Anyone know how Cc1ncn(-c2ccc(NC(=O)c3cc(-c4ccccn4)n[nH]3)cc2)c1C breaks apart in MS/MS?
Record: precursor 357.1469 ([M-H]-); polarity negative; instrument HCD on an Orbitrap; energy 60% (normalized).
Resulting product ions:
strong (>30%) | 41.998, 144.056
medium (5-30%) | 40.019, 65.014, 103.030, 116.050, 171.080, 186.104, 195.080, 210.104
weak (<5%) | 197.059, 212.083
